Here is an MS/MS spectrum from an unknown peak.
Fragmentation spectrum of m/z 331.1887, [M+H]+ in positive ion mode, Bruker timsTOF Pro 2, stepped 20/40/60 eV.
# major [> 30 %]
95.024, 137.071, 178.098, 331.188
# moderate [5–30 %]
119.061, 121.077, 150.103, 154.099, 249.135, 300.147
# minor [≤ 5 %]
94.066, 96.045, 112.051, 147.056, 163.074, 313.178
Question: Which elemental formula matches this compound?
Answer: C16H22N6O2
Question: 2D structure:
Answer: CC(C)n1cc(C(=O)NC2CC(=O)N(C)C2c2ccnn2C)cn1
